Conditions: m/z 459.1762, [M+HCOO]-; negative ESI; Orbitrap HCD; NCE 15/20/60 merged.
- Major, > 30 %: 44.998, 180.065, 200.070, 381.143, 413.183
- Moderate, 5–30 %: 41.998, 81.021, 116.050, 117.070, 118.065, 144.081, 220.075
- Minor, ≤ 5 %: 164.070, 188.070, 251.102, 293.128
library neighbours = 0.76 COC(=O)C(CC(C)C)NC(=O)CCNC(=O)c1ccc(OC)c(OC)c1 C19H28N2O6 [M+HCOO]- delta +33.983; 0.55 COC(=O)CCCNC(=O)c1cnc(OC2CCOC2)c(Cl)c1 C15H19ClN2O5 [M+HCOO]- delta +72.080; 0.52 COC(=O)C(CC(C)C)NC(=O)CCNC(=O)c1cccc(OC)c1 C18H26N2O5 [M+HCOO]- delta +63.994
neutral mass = 414.1791
formula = C22H26N2O6
precursor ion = C23H27N2O8-
fragments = 381.143 C21H21N2O5-, 200.070 C12H10NO2-, 180.065 C9H10NO3-
diagnostic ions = 41.998 = cyanate
smiles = COC(=O)C(Cc1ccccc1)NC(=O)CCNC(=O)c1ccc(OC)c(OC)c1
